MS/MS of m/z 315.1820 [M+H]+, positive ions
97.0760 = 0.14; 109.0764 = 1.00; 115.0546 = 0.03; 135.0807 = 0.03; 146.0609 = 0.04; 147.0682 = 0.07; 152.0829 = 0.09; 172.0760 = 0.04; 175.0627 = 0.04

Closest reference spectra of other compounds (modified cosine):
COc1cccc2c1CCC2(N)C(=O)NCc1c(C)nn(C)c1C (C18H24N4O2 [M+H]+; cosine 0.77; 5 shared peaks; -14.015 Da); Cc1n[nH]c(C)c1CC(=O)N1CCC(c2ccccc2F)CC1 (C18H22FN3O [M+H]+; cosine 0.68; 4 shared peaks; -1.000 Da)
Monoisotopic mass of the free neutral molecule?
314.1743
Which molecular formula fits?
C17H22N4O2
Identify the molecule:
N-[(1,5-dimethyl-1H-pyrazol-4-yl)methyl]-7-methoxy-1,2,3,4-tetrahydroisoquinoline-2-carboxamide
Enter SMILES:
C(NC(=O)N1CCc2ccc(OC)cc2C1)c1cnn(C)c1C
MS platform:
Bruker timsTOF Pro 2
Energy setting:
60 eV
Collision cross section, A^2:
176.9
